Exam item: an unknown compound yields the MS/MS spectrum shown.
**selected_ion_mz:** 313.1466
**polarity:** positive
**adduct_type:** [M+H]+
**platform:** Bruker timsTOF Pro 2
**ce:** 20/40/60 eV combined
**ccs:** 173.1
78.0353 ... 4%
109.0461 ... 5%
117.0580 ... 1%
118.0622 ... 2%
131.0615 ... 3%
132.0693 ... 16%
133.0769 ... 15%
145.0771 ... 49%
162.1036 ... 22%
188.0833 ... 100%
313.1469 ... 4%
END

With [M+H]+ as the ion type, we get M = 313.1466 - 1.0073 = 312.1393.
35 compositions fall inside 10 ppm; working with C17H17FN4O (+2.2 ppm; RDBE 11).
Top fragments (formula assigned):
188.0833 C10H10N3O+, loss of C7H8FN
109.0461 C7H6F+, loss of C10H12N4O; fluorobenzyl
Our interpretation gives 1-[(4-fluorophenyl)methyl]-3-(2-{imidazo[1,2-a]pyridin-2-yl}ethyl)urea (C17H17FN4O): O=C(NCCc1cn2ccccc2n1)NCc1ccc(F)cc1
